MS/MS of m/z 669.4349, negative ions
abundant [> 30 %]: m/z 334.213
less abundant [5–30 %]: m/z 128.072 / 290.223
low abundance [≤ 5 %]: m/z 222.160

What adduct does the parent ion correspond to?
[2M-H]-
Candidate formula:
C18H29N3O3
Major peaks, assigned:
334.213 C18H28N3O3-; 290.223 C17H28N3O-; 128.072 C6H10NO2-
What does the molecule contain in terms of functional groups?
carboxylic acid, amide, piperidine, pyrazole
Output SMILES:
Cc1nn(CC(C)C)c(C)c1CCC(=O)N1CCCC(C(=O)O)C1
Instrument:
Bruker timsTOF Pro 2
Collision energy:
20/40/60 eV combined
CCS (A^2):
259.9
